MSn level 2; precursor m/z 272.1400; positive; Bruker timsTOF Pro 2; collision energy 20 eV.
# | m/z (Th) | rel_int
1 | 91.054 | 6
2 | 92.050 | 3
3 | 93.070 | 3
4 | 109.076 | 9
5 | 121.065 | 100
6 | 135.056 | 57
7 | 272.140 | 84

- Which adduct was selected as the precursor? [M+H]+
- Formula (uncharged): C15H17N3O2
- Annotate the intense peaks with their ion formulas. 135.056 C7H7N2O+, 121.065 C8H9O+, 109.076 C6H9N2+, 92.050 C6H6N+, 91.054 C7H7+
- Characteristic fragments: 91.054 = benzyl/tropylium
- Any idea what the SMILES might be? c1(OC)ccccc1CNC(=O)NCc1cccnc1
